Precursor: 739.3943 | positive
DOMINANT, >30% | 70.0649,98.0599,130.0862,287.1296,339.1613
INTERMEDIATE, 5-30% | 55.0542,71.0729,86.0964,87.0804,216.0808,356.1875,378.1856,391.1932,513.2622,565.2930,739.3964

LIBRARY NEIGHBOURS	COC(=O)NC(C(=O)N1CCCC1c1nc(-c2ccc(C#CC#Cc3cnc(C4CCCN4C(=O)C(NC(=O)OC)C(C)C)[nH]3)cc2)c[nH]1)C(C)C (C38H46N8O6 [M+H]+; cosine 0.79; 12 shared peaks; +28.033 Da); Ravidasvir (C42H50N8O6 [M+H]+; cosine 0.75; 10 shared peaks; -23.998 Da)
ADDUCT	[M+H]+
FORMULA	C40H50N8O6
FRAGMENTS	339.1613 C22H19N4+, 287.1296 C18H15N4+, 130.0862 C6H12NO2+, 98.0599 C5H8NO+, 70.0649 C4H8N+
CLASS	Carboxylic acids and derivatives / Amino acids, peptides, and analogues
GROUPS	amide, methoxy, carbamate, benzene ring, pyrrolidine, imidazole
SMILES	COC(=O)NC(C(=O)N1CCCC1c1ncc(-c2ccc(-c3ccc(-c4cnc(C5CCCN5C(=O)C(NC(=O)OC)C(C)C)[nH]4)cc3)cc2)[nH]1)C(C)C
NAME	Daclatasvir
INSTRUMENT	Orbitrap ID-X, MSn scans merged into one pseudo-MS2
COLLISION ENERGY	merged NCE 20/40/45/60
